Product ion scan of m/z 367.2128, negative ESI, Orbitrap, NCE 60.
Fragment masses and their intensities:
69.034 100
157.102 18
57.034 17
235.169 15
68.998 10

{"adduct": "[M-H]-", "formula": "C20H32O6", "class": "Lipids and lipid-like molecules > Prenol lipids > Diterpenoids", "groups": "carboxylic acid; alcohol", "smiles": "C=C1CCC2C(C)(CO)C(O)CCC2(C)C1CC=C(C(=O)O)C(O)CO"}
